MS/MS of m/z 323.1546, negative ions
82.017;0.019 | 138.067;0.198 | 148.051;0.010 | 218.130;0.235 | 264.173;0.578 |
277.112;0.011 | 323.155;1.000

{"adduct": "[M-H]-", "formula": "C15H24N4O2S", "rdbe": "6", "smiles": "O(CC)C1CC(N(C)CC(=O)Nc2nncs2)C12CCCC2", "instrument": "Bruker timsTOF Pro 2", "collision_energy": "stepped 20/40/60 eV", "ccs": "183.6"}
